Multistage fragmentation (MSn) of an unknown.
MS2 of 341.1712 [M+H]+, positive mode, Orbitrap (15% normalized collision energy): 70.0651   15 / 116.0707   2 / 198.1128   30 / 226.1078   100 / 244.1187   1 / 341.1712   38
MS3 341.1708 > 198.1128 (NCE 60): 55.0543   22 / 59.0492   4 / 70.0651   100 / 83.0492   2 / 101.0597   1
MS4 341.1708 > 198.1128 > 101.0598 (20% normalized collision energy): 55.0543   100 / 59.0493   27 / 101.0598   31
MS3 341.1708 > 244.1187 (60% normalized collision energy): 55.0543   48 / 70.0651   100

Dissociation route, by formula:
C16H25N2O6+ -(C6H9NO3)-> C10H16NO3+ -(C5H7NO)-> C5H9O2+
Question: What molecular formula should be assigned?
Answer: C16H24N2O6
Question: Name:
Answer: Miridesap
Question: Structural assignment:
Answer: C1CCC(C(=O)O)N1C(=O)CCCCC(=O)N1CCCC1C(=O)O
